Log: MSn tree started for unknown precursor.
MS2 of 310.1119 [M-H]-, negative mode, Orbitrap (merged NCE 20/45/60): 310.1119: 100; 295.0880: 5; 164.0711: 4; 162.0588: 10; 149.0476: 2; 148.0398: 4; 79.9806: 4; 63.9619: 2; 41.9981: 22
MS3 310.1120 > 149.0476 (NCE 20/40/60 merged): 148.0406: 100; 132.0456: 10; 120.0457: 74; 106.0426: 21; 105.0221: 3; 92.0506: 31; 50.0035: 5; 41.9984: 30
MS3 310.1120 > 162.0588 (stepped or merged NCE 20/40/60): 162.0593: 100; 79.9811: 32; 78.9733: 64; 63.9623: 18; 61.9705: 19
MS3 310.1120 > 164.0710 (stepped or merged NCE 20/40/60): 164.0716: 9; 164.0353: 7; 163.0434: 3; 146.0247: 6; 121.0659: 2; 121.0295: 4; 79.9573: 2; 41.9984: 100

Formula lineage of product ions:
C15H20NO4S- -(C7H13O2S)-> C8H7NO2-
C15H20NO4S- -(C9H8O2)-> C6H12NO2S-
C15H20NO4S- -(C6H10O2S)-> C9H10NO2-
{"formula": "C15H21NO4S", "smiles": "COc1ccc(C(=O)NS(=O)(=O)C2CCCCC2)c(C)c1"}
